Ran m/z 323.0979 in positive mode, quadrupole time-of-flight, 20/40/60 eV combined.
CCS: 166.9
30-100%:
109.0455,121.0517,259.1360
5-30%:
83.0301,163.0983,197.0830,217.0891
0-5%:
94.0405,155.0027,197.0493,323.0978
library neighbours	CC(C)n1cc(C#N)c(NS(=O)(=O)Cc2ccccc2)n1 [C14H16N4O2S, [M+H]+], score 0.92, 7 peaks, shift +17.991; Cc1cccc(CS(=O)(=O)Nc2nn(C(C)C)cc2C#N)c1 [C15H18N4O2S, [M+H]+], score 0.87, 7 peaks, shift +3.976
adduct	[M+H]+
candidate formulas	C14H15FN4O2S (+2.0 ppm), C8H17F3N4O4S (-5.1 ppm), C11H13F3N4O4 (+5.4 ppm), C11H21F3O3S2 (+6.8 ppm); 72 CHNOPSFCl formulas within 10 ppm
formula	C14H15FN4O2S
fragments	197.0493 C7H9N4OS+; 109.0455 C7H6F+
diagnostic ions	109.0455 = fluorobenzyl
groups	nitrile; sulfonamide; benzene ring; pyrazole; aryl fluoride
smiles	CC(C)n1cc(C#N)c(NS(=O)(=O)Cc2ccccc2F)n1
